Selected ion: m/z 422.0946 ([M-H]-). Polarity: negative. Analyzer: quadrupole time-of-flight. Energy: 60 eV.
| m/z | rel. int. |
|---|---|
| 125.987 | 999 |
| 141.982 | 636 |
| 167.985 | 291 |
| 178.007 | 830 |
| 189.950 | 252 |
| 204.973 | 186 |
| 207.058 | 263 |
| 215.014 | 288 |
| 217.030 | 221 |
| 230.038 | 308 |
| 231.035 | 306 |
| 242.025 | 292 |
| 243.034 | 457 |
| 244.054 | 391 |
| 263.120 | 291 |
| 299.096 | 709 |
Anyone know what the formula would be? C19H22ClN3O4S. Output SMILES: c1cc(OC)c(Cl)cc1S(=O)(=O)Nc1ccc(N2CCCCC2)cc1C(N)=O.
